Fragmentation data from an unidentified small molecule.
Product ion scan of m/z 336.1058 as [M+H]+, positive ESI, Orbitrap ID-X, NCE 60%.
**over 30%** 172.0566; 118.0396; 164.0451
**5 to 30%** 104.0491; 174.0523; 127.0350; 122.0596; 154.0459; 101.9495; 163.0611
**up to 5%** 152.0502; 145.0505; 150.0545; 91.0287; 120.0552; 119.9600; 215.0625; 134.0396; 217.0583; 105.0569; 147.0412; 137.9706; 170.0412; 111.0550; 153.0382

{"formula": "C15H12F3N5O", "smiles": "CC(NC(=O)c1ccnc2ccnn12)c1ccc(C(F)(F)F)nc1"}
